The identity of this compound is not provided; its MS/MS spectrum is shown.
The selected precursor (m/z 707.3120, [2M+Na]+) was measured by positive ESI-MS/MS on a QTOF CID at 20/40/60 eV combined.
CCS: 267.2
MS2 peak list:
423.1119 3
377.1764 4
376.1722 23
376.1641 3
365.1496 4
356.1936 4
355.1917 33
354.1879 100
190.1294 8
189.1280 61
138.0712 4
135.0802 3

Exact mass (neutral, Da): 342.1604. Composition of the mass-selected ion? C34H38F2N12NaO2+. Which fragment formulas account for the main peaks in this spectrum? 365.1496 C17H19FN6NaO+. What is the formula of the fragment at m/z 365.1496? C17H19FN6NaO+. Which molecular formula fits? C17H19FN6O. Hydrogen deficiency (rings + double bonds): 11. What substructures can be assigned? benzene ring, aryl fluoride. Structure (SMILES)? Cc1cc(-c2nnn(Cc3noc(C4CCCCC4)n3)n2)ccc1F.
